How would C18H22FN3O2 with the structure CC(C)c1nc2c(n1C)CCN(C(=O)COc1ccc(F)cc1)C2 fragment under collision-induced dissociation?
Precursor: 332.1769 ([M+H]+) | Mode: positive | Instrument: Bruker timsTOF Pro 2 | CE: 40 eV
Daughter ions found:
147.092 0.029 (C9H11N2+) / 151.122 0.112 (C9H15N2+) / 162.116 0.024 (C10H14N2+) / 163.121 0.037 / 164.120 0.024 / 178.135 1.000 / 206.129 0.063 (C11H16N3O+)
Ion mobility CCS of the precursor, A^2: 175.2
